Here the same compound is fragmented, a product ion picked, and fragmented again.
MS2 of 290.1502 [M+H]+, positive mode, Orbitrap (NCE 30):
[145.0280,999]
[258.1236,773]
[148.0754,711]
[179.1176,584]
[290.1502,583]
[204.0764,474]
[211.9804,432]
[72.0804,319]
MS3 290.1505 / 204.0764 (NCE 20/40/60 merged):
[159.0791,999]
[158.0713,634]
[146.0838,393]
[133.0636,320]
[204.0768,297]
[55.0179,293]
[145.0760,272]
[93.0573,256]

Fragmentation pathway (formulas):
C15H20N3O3+, minus C5H10O gives C10H10N3O2+
Q: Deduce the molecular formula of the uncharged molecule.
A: C15H19N3O3
Q: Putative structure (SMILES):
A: CN(C(=O)C1CCC(=O)N1)C1CCOC1c1cccnc1
